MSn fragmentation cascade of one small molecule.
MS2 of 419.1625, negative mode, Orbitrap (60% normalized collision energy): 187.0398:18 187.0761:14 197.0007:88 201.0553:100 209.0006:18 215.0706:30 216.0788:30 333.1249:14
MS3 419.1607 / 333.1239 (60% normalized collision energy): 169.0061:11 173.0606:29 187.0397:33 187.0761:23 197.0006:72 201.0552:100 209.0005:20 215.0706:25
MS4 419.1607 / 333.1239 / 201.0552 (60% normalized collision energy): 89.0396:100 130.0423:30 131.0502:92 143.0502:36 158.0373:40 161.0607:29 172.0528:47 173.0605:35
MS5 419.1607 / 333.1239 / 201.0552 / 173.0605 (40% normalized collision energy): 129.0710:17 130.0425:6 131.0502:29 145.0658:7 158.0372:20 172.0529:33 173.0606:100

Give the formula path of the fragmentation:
C23H28ClO5-, minus C4H6O2 gives C19H22ClO3-, minus C7H13Cl gives C12H9O3-, minus CO gives C11H9O2-
Which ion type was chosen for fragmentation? [M-H]-. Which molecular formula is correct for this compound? C23H29ClO5. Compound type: Terpene glycosides. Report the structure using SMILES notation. CC(=CCc1c(O)c(Cl)c(C)c(C=O)c1O)CCC=C(C)C1CC(=O)C(C)(C)O1. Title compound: Ascofuranone. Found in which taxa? Septoria viciae, Ascochyta viciae, Acremonium egyptiacum.
